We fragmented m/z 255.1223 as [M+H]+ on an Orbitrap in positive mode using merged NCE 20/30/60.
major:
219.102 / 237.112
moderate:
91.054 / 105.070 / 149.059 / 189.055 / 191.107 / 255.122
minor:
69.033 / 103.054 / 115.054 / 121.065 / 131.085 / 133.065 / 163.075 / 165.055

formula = C13H18O5
np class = Polyketides > Phloroglucinols > Acyl phloroglucinols
smiles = CCCC(=O)c1c(OC)cc(O)c(CCO)c1O
name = Phomalone
